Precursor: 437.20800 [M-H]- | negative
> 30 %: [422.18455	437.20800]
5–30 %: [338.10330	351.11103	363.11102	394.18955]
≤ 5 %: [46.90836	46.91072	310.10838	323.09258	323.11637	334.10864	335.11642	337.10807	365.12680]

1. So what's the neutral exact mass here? 438.2168
2. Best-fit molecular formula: C26H26N6O
3. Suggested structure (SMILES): COc1ccc(-c2nc3ccc(-c4nc5ccc(N6CCN(C)CC6)cc5[nH]4)cc3[nH]2)cc1
4. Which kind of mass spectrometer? Orbitrap ID-X, MSn scans merged into one pseudo-MS2
5. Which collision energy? merged NCE 20/40/45/60
